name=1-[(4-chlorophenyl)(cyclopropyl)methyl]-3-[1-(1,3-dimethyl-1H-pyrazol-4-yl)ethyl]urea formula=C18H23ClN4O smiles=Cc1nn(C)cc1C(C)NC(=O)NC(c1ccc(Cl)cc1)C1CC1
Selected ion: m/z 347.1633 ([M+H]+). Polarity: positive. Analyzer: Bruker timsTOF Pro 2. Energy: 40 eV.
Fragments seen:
dominant, over 30% at m/z 123.0924 [C7H11N2+].
intermediate, 5 to 30% at m/z 166.0982 [C8H12N3O+] 165.0472 [C10H10Cl+] 130.0782 [C10H10+] 129.0705 [C10H9+] 97.0766 [C5H9N2+].
minor, up to 5% at m/z 82.0660 [C5H8N+] 70.0299 [C3H4NO+].
CCS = 182.7
